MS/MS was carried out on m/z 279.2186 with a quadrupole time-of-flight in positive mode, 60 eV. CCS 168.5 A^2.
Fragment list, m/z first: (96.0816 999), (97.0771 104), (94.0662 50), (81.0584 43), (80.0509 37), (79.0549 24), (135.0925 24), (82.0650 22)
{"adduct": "[M+H]+", "formula": "C15H26N4O", "groups": "amide, tertiary amine, piperidine, imidazole", "smiles": "CCCNC(=O)CN1CCCCC1c1nccn1CC"}
